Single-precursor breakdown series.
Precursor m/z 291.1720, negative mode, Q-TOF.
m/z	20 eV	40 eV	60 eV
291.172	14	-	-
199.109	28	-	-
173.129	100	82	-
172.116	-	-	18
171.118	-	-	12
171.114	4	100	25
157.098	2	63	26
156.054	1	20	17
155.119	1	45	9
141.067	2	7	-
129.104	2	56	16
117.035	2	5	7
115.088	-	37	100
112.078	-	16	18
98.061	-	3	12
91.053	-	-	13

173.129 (C8H17N2O2-) rules the low-energy spectrum, and 115.088 (C5H11N2O-) rules the high-energy one.
{"adduct": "[M-H]-", "fragments": "199.109 C9H15N2O3-, 173.129 C8H17N2O2-, 171.114 C8H15N2O2-, 157.098 C7H13N2O2-, 156.054 C6H8N2O3-, 155.119 C8H15N2O-, 129.104 C6H13N2O-, 115.088 C5H11N2O-", "formula": "C16H24N2O3", "smiles": "OC(C)CNC(=O)C(CCC)NC(=O)Cc1ccccc1", "name": "N-[(2S)-2-hydroxypropyl]-2-(2-phenylacetamido)pentanamide"}
